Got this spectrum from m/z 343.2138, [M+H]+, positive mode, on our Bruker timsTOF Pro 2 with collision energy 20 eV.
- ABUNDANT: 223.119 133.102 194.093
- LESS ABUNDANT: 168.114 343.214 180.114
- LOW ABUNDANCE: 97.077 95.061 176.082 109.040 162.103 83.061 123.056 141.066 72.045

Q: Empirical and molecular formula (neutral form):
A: C19H26N4O2
Q: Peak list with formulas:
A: 223.119 C10H15N4O2+, 194.093 C9H12N3O2+, 180.114 C9H14N3O+, 168.114 C8H14N3O+, 133.102 C10H13+
Q: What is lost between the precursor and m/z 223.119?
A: C9H12
Q: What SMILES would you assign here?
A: n1ccc(C2CN(C(=O)NCc3c(C)cc(C)cc3C)CCO2)n1C
